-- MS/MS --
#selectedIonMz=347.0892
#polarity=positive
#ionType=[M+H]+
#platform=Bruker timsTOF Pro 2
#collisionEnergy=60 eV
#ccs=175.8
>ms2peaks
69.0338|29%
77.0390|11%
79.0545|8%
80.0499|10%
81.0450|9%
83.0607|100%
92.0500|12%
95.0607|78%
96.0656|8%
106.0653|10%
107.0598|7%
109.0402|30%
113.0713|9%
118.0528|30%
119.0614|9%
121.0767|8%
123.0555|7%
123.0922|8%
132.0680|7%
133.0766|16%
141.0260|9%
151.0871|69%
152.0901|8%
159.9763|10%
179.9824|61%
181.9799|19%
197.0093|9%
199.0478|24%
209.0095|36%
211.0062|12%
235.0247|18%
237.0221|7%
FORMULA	C14H14ClF3N4O
PRECURSOR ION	C14H15ClF3N4O+
FRAGMENTS	151.0871 C8H11N2O+, 95.0607 C5H7N2+, 83.0607 C4H7N2+
NAME	3-chloro-N-[(2S,3S)-2-(1-methyl-1H-pyrazol-5-yl)oxolan-3-yl]-5-(trifluoromethyl)pyridin-2-amine
SMILES	O1CCC(Nc2ncc(C(F)(F)F)cc2Cl)C1c1ccnn1C
